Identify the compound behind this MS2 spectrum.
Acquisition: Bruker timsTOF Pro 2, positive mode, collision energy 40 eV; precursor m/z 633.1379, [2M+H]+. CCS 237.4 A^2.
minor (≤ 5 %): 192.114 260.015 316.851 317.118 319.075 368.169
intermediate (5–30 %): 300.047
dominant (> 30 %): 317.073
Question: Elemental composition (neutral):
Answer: C13H17ClN2O3S
Question: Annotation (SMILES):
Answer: CC1CNCCN1C(=O)c1cc(S(C)(=O)=O)ccc1Cl
